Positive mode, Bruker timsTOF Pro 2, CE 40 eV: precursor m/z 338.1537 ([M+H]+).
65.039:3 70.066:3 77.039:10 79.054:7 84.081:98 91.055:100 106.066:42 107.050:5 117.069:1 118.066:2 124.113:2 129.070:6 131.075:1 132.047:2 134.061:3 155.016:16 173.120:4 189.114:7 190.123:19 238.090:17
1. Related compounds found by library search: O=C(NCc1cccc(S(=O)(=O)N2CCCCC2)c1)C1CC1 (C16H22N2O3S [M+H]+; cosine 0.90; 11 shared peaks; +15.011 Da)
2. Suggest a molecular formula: C16H23N3O3S
3. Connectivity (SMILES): C1CCCCN1S(=O)(=O)c1cccc(CNC(=O)NCC=C)c1
